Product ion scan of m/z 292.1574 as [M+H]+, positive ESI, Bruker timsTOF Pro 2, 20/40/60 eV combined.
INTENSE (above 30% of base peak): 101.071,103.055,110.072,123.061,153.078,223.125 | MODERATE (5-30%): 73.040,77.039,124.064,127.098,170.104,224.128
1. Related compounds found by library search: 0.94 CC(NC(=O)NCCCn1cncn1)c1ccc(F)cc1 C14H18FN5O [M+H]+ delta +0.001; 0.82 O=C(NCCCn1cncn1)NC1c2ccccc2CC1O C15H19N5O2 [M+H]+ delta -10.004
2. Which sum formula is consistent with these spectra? C14H18FN5O
3. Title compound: 1-[1-(2-fluorophenyl)ethyl]-3-[3-(1H-1,2,4-triazol-1-yl)propyl]urea
4. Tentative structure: CC(NC(=O)NCCCn1cncn1)c1ccccc1F
